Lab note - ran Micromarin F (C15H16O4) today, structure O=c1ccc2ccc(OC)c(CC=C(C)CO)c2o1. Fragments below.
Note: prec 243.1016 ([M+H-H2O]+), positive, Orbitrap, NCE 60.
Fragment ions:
Intense (over 30%): [103.0539 [C8H7+] 131.0488 [C9H7O+]]
Moderate (5 to 30%): [41.0384 [C3H5+] 91.0539 [C7H7+] 95.0488 115.0539 [C9H7+] 117.0695 [C9H9+] 128.0617 129.0696 145.0645 [C10H9O+] 159.0438 [C10H7O2+] 171.0438 [C11H7O2+] 185.0596 [C12H9O2+]]
Faint (up to 5%): [105.0695 141.0697 143.0489 [C10H7O+] 147.0438 [C9H7O2+] 199.0388 [C12H7O3+] 213.0546 [C13H9O3+]]
